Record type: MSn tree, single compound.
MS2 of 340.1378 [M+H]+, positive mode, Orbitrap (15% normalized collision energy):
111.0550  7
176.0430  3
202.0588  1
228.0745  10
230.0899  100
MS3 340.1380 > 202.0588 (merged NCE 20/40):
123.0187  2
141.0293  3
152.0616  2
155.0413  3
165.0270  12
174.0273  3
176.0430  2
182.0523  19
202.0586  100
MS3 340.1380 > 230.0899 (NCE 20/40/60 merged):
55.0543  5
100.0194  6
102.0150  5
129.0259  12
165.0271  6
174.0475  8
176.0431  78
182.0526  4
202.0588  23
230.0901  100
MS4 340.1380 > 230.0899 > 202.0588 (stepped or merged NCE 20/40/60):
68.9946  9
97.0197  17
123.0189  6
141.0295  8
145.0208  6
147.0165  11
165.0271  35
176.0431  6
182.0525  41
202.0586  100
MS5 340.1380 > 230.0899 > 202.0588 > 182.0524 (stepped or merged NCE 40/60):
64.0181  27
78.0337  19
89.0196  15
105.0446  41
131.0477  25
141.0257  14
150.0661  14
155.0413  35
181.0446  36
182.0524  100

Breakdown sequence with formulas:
C15H17F3N5O+ -(C7H10N2O)-> C8H7F3N3+
C15H17F3N5O+ -(C5H6N2O)-> C10H11F3N3+ -(C2H4)-> C8H7F3N3+ -(FH)-> C8H6F2N3+
FORMULA	C15H16F3N5O
SMILES	Cc1cnc(OC2CCN(c3nccc(C(F)(F)F)n3)CC2)nc1
